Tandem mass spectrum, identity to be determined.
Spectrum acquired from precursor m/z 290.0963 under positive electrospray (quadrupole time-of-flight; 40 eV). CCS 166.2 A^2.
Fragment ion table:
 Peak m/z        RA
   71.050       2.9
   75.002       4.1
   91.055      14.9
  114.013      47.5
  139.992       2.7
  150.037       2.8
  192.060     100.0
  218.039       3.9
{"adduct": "[M+H]+", "formula": "C14H15N3O2S", "smiles": "O=C(Nc1nnc(Cc2ccccc2)s1)C1CCCO1"}
